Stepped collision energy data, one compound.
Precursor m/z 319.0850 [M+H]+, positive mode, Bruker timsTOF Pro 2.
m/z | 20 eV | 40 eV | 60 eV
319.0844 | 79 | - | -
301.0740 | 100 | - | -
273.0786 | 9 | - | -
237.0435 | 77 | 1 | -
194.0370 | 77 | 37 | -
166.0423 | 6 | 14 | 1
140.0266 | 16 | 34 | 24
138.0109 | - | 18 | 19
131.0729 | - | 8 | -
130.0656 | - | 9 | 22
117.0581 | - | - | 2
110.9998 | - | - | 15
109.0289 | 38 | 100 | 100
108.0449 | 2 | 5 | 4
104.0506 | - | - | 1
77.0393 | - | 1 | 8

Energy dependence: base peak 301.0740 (C16H14ClN2O2+) at low CE -> 109.0289 (C6H5O2+) at high CE.
{"formula": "C16H15ClN2O3", "name": "N-[1-(2-chlorophenyl)-2-oxopyrrolidin-3-yl]-5-methylfuran-2-carboxamide", "smiles": "c1(C(=O)NC2CCN(c3ccccc3Cl)C2=O)ccc(C)o1"}
